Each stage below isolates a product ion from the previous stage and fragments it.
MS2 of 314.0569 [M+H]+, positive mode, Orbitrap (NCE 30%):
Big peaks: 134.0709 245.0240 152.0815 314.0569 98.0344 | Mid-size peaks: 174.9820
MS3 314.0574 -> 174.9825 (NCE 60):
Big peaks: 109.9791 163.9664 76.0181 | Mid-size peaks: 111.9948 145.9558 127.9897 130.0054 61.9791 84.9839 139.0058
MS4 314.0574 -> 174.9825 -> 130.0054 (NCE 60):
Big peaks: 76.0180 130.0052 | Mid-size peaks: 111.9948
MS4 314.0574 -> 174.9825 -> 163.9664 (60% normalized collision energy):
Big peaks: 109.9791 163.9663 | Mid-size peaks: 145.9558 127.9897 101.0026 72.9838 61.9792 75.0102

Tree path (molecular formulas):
C12H14Cl2N5O+ -(C6H9N3O)-> C6H5Cl2N2+
Suggest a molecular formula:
C12H13Cl2N5O
Suggested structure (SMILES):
Clc1cnc(NCC2CCC(c3ncn[nH]3)O2)c(Cl)c1
State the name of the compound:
3,5-dichloro-N-{[(2R,5S)-5-(1H-1,2,4-triazol-5-yl)oxolan-2-yl]methyl}pyridin-2-amine
